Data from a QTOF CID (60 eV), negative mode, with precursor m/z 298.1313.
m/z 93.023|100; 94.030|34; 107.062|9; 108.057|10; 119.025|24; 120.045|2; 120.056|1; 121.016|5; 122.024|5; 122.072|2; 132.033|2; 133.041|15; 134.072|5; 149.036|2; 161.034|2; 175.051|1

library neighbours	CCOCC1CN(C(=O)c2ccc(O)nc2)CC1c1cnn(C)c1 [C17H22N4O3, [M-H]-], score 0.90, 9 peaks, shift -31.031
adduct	[M-H]-
formula	C15H17N5O2
rdbe	10
name	5-[4-(4-methylpyrimidin-2-yl)piperazine-1-carbonyl]-1,2-dihydropyridin-2-one
smiles	Cc1ccnc(N2CCN(C(=O)c3ccc(=O)[nH]c3)CC2)n1
